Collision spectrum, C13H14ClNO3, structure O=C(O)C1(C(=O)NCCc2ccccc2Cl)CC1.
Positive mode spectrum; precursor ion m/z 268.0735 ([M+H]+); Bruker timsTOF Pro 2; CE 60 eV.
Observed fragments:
77.039 63 C6H5+
95.013 4 C5H3O2+
101.039 2 C8H5+
102.047 8 C8H6+
103.055 100 C8H7+
137.016 3 C8H6Cl+
139.032 11 C8H8Cl+
